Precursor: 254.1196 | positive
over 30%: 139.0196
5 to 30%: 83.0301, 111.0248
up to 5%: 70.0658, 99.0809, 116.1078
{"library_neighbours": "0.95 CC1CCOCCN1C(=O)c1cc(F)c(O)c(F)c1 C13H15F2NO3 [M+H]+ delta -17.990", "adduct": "[M+H]+", "candidate_formulas": "C10H17F2NO4 (-1.0 ppm), C13H16FNO3 (+3.6 ppm), C11H18F3NS (+4.4 ppm), C11H13F2N5 (-6.2 ppm); 15 CHNOPSFCl formulas within 10 ppm", "formula": "C13H16FNO3", "smiles": "CCOC1CC(NC(=O)c2ccc(F)cc2O)C1", "instrument": "Bruker timsTOF Pro 2", "collision_energy": "40 eV", "ccs": "155.6"}
